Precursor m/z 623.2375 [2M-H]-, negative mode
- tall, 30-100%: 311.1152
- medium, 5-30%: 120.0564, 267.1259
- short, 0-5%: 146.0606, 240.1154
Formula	C16H16N4O3
Fragments	311.1152 C16H15N4O3-; 267.1259 C15H15N4O-; 120.0564 C6H6N3-
Smiles	O=C(O)c1cccc(C(=O)N2CCN(c3cnccn3)CC2)c1
Instrument	Bruker timsTOF Pro 2
Collision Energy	40 eV
Ccs	253.2
